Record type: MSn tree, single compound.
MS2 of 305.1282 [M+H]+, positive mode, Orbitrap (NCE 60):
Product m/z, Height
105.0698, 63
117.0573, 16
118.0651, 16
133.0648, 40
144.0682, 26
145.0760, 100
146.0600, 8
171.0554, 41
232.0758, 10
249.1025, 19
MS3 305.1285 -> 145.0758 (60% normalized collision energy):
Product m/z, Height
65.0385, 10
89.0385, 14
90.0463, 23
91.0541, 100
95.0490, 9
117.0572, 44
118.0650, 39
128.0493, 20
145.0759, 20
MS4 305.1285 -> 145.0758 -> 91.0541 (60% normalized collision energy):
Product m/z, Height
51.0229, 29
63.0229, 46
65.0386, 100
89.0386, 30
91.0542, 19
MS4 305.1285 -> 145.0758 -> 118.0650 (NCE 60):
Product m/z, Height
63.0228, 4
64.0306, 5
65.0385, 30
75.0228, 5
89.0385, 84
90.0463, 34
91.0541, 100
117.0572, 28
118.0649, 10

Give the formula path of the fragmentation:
C19H17N2O2+ -(C10H8O2)-> C9H9N2+ -(C2H2N2)-> C7H7+
C19H17N2O2+ -(C10H8O2)-> C9H9N2+ -(CHN)-> C8H8N+
{"formula": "C19H16N2O2", "smiles": "O=C(Nc1cnc2ccccc2c1)C1CCOc2ccccc21", "name": "N-(quinolin-3-yl)-3,4-dihydro-2H-1-benzopyran-4-carboxamide"}
